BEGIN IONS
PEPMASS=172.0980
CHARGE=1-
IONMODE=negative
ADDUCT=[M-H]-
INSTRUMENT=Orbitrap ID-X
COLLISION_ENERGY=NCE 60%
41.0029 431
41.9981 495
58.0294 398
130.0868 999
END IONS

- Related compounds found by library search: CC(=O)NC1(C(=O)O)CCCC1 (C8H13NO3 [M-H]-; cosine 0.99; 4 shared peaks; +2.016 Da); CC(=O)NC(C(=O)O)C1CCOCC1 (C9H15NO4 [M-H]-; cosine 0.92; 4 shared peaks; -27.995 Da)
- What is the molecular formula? C8H15NO3
- Neutral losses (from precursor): C2H2O (ketene) to 130.0868
- List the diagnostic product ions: 41.9981 = cyanate
- Compound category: Organic acids and derivatives > Carboxylic acids and derivatives > Amino acids, peptides, and analogues
- What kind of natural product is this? Amino acids and Peptides / Small peptides
- Which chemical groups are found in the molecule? carboxylic acid, amide
- Proposed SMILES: CC(=O)NC(CC(C)C)C(=O)O
- Structure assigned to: N-Acetyl-L-leucine
- Which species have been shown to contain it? Phaseolus vulgaris, Mus musculus
